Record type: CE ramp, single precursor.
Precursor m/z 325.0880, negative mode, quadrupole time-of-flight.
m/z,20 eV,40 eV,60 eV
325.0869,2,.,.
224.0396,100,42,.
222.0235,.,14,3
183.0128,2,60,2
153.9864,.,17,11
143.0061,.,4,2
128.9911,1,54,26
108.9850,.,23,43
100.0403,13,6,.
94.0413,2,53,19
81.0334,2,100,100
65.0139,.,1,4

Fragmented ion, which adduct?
[M-H]-
What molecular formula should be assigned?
C14H16ClFN4O2
Structure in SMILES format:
n1ccc(NC(=O)NC(C)CO)n1Cc1ccc(Cl)c(F)c1
